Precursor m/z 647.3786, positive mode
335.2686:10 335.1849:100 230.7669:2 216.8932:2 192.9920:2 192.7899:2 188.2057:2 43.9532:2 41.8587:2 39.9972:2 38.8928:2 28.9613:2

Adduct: [2M+Na]+
Formula: C18H24N4O
Smiles: CN(Cc1c[nH]cn1)C(=O)c1ccc(N2CCCCCC2)cc1
Name: 4-(azepan-1-yl)-N-[(1H-imidazol-4-yl)methyl]-N-methylbenzamide
Instrument: Bruker timsTOF Pro 2
Collision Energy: 60 eV
Ccs: 266.6
